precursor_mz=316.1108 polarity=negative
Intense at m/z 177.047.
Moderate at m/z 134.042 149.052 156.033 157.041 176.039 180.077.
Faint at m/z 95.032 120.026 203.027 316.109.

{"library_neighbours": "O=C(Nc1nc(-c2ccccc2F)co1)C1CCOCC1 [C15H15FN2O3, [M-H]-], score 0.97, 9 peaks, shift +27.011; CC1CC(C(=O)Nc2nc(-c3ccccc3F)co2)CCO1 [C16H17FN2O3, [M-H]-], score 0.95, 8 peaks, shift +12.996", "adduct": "[M-H]-", "candidate_formulas": "C10H22Cl2FN5O (-1.5 ppm), C16H16FN3O3 (+1.6 ppm), C16H16F5N (-7.0 ppm); 50 CHNOPSFCl formulas within 10 ppm", "formula": "C16H16FN3O3", "smiles": "CN1C(=O)CCCC1C(=O)Nc1nc(-c2ccccc2F)co1", "name": "N-[4-(2-fluorophenyl)-1,3-oxazol-2-yl]-1-methyl-6-oxopiperidine-2-carboxamide", "instrument": "Bruker timsTOF Pro 2", "collision_energy": "40 eV", "ccs": "179.6"}
